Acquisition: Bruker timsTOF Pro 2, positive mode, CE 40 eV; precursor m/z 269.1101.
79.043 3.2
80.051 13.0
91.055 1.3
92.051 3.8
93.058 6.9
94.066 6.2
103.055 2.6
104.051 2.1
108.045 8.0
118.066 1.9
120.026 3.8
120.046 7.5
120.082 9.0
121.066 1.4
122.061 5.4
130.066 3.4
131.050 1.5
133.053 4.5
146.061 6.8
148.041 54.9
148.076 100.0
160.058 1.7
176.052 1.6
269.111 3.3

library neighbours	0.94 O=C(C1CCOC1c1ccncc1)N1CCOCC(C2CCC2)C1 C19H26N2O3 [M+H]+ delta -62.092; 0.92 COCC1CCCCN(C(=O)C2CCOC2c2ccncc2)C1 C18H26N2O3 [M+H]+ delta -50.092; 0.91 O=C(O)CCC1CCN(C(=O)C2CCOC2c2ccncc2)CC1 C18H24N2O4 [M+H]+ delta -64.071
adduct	[M+H]+
formula	C13H14F2N2O2
precursor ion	C13H15F2N2O2+
fragments	148.041 C8H6NO2+; 146.061 C6H9FNO2+; 120.026 C4H4F2NO+
groups	amide, pyridine
smiles	O=C(C1CCOC1c1ccncc1)N1CC(F)(F)C1
name	rac-4-[(2R,3R)-3-(3,3-difluoroazetidine-1-carbonyl)oxolan-2-yl]pyridine
